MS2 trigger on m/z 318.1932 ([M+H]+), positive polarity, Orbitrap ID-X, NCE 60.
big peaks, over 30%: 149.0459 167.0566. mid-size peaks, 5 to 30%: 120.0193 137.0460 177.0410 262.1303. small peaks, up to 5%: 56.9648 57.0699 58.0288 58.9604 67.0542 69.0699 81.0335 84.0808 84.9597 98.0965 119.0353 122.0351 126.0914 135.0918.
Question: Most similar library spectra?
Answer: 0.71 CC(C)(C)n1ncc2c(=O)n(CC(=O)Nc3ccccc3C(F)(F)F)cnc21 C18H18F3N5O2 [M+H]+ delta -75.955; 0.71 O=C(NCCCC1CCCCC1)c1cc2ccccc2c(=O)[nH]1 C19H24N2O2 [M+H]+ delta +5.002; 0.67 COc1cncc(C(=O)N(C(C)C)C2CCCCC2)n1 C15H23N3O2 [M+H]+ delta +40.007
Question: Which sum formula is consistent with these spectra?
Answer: C16H23N5O2
Question: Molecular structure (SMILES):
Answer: CC(C)(C)n1ncc2c(=O)n(CC(=O)NC3CCCC3)cnc21
